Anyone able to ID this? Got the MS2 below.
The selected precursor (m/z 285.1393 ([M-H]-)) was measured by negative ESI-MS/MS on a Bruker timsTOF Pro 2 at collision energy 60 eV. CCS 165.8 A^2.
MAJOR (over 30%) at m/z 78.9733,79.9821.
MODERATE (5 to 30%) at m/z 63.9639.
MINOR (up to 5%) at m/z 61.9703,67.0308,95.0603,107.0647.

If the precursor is [M-H]-, then M = 285.1393 + 1.0073 = 286.1466 Da.
Accurate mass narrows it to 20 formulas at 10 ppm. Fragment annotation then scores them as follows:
C12H22N4O2S +0.8 ppm, 100%
C11H24ClFN2O3 +2.2 ppm, 27%
C9H23FN4O3S -3.2 ppm, 98%
C9H21ClF2N6 -6.5 ppm, 27%
C13H23N2O3P +6.8 ppm, 84%
Of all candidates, C12H22N4O2S explains the product ions best (+0.8 ppm, RDBE 4).
Given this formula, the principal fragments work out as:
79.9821 H2NO2S-, loss of C12H19N3
78.9733 HNO2S-, loss of C12H20N3
63.9639 O2S-, loss of C12H21N4
61.9703 NOS-, loss of C12H21N3O
Candidate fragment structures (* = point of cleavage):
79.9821 *S(N)(=O)=O
78.9733 *S(N)(=O)=O
The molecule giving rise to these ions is Cc1cc(C2CCCN(CCCS(N)(=O)=O)C2)n[nH]1 (C12H22N4O2S).
